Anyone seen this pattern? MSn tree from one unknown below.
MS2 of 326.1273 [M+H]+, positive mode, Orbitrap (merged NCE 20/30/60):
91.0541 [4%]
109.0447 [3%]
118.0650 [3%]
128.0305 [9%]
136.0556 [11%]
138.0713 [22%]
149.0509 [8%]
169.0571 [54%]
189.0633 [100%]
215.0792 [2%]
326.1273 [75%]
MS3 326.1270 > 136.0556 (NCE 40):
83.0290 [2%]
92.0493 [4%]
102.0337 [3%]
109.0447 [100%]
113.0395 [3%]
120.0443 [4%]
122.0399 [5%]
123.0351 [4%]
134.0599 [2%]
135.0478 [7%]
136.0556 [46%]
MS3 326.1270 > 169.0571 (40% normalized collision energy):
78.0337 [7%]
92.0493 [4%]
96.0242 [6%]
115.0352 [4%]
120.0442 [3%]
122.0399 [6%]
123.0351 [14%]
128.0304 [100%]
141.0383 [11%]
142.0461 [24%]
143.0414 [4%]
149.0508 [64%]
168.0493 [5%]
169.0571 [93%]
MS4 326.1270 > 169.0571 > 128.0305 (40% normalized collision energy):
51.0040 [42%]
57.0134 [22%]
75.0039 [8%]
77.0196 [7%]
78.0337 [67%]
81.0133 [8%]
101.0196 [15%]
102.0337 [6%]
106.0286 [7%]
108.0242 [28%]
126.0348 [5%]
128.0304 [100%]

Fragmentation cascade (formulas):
C16H16F4N3+ -(C8H9F3N2)-> C8H7FN+
C16H16F4N3+ -(C8H9F2N)-> C8H7F2N2+ -(C2H3N)-> C6H4F2N+
formula: C16H15F4N3
smiles: Fc1ccc(N2CCN(c3ncccc3C(F)(F)F)CC2)cc1
name: 1-(4-fluorophenyl)-4-[3-(trifluoromethyl)pyridin-2-yl]piperazine
